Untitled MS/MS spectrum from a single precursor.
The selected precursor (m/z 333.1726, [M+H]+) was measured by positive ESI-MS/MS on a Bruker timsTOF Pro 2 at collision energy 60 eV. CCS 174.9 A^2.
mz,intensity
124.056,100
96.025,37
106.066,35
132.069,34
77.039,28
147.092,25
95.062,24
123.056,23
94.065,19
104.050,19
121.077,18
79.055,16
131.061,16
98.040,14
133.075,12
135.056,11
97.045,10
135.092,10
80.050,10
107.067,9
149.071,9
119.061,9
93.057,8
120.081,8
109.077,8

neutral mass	332.1649
precursor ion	C17H22FN4O2+
fragments	124.056 C7H7FN+; 106.066 C7H8N+; 96.025 C5H3FN+
formula	C17H21FN4O2
smiles	CC(NC(=O)c1cn(C)nc1C1CCOCC1)c1cncc(F)c1
name	N-[(1S)-1-(5-fluoropyridin-3-yl)ethyl]-1-methyl-3-(oxan-4-yl)-1H-pyrazole-4-carboxamide
